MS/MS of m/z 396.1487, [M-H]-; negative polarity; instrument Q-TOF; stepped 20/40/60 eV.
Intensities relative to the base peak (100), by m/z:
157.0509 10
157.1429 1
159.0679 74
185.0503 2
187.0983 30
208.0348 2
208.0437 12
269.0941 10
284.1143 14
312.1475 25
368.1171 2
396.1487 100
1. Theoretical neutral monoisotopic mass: 397.1572
2. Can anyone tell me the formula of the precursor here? C20H22N5O2S-
3. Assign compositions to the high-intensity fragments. 312.1475 C16H18N5O2-, 284.1143 C14H14N5O2-, 208.0437 C10H10NO2S-, 187.0983 C10H11N4-, 159.0679 C8H7N4-
4. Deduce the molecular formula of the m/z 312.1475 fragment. C16H18N5O2-
5. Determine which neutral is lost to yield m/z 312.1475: C4H4S
6. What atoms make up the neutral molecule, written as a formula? C20H23N5O2S
7. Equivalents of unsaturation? 12
8. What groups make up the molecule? amide; pyridine; thiophene
9. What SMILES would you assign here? CC(C)C(NC(=O)c1cccs1)C(=O)Nc1ccc2nnc(C3CCC3)n2c1
